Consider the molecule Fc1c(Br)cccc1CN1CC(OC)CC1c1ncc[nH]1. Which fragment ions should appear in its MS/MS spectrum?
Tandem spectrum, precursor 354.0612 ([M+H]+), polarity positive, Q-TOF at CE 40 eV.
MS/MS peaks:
69.0447 (3), 186.9561 (100), 253.9983 (40), 286.0240 (25)
